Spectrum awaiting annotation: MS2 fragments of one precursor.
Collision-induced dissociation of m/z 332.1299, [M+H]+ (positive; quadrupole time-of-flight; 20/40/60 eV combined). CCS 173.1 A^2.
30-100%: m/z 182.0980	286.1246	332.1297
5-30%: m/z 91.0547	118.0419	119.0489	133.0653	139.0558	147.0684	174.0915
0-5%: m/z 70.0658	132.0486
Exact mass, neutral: 331.1220. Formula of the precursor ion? C18H19FNO4+. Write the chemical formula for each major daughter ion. 286.1246 C17H17FNO2+; 182.0980 C10H13FNO+; 174.0915 C11H12NO+; 147.0684 C9H9NO+; 139.0558 C8H8FO+; 119.0489 C8H7O+; 118.0419 C8H6O+; 91.0547 C7H7+. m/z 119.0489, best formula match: C8H7O+. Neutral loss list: CH2O2 (formic acid (or H2O + CO)) to 286.1246. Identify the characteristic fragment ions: 91.0547 = benzyl/tropylium. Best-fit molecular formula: C18H18FNO4. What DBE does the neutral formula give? 10. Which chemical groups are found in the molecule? carboxylic acid, tertiary amine, benzene ring, aryl fluoride. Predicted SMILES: O=C(O)C1c2ccccc2OCCN1CCOc1ccccc1F.
